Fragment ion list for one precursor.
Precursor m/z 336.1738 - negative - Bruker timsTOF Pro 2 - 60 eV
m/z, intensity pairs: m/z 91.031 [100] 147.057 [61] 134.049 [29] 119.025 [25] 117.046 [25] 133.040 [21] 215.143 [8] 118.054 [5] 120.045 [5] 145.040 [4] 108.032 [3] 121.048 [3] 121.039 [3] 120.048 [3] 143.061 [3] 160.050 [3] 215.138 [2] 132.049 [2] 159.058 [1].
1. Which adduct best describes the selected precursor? [M-H]-
2. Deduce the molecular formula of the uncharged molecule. C17H27N3O2S
3. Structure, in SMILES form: C=CCN1CCC(Nc2ccc(S(=O)(=O)C(C)(C)C)nc2)CC1
